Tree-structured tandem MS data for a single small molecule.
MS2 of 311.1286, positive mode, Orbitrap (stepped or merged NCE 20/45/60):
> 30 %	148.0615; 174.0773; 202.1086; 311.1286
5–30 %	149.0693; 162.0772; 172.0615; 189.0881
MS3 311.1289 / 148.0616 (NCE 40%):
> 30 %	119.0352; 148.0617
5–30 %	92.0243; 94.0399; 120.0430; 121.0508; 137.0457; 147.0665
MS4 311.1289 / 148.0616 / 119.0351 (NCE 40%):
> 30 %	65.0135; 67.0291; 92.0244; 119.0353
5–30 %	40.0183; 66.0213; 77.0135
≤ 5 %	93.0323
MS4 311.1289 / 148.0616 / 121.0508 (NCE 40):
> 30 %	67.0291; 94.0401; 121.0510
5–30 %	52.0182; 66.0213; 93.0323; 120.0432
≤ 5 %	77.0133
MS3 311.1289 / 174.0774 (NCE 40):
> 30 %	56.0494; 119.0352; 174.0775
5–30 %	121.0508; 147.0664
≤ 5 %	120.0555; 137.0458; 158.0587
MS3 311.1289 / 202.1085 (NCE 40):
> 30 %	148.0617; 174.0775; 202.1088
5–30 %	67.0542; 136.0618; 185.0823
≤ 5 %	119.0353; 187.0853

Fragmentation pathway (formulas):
C12H19N6O2S+, minus C6H13NO2S gives C6H6N5+, minus CH3N gives C5H3N4+
C12H19N6O2S+, minus C6H13NO2S gives C6H6N5+, minus CHN gives C5H5N4+
C12H19N6O2S+, minus C4H11NO2S gives C8H8N5+
C12H19N6O2S+, minus C2H7NO2S gives C10H12N5+
Adduct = [M+H]+
Formula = C12H18N6O2S
Smiles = n1c[nH]c2c(N3CCC(NS(=O)(=O)CC)CC3)ncnc12
